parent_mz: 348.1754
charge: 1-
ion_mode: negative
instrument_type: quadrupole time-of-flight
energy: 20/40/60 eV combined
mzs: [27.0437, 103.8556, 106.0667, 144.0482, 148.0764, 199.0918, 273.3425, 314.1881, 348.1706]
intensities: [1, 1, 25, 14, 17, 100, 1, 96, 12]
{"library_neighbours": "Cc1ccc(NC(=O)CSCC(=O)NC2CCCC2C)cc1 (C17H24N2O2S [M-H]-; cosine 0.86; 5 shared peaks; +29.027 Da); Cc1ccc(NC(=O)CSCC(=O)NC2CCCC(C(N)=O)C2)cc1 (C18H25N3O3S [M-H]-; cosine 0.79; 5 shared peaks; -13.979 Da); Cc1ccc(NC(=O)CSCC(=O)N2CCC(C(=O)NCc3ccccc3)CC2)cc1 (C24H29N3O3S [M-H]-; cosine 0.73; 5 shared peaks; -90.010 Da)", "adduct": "[M-H]-", "formula": "C18H27N3O2S", "precursor_ion": "C18H26N3O2S-", "fragments": "199.0918 C9H15N2OS-; 148.0764 C9H10NO-; 144.0482 C6H10NOS-; 106.0667 C7H8N-", "smiles": "C1CC(NC(=O)CSCC(=O)Nc2ccc(C)cc2)CN(CC)C1"}
